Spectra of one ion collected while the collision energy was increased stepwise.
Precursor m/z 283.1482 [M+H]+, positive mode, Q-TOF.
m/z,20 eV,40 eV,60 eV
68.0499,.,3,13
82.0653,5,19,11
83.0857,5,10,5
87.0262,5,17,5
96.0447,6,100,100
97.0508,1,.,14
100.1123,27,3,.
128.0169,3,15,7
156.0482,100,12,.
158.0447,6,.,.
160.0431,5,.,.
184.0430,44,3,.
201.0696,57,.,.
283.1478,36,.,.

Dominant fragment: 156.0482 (C7H10NOS+) at low energy, 96.0447 (C5H6NO+) at high energy.
Can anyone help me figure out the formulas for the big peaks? 201.0696 C8H13N2O2S+; 184.0430 C8H10NO2S+; 156.0482 C7H10NOS+; 128.0169 C5H6NOS+; 100.1123 C6H14N+; 96.0447 C5H6NO+; 87.0262 C4H7S+; 83.0857 C6H11+. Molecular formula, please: C14H22N2O2S. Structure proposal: Cc1cc(CSC(C)C(=O)NC2CCCCC2)on1. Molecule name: N-cyclohexyl-2-{[(3-methyl-1,2-oxazol-5-yl)methyl]sulfanyl}propanamide.
